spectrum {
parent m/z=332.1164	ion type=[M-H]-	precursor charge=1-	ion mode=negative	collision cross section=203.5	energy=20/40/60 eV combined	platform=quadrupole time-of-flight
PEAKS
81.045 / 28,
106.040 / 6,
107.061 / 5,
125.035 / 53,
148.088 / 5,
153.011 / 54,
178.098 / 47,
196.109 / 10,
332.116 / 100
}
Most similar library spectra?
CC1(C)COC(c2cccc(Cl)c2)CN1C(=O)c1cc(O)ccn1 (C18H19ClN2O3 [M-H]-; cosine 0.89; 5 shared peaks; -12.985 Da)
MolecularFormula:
C17H20ClN3O2
Major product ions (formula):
196.109 C9H14N3O2-; 178.098 C9H12N3O-; 153.011 C8H6ClO-; 106.040 C5H4N3-; 81.045 C4H5N2-
Structural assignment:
Cc1[nH]cnc1C(=O)N1CC(c2cccc(Cl)c2)OCC1(C)C
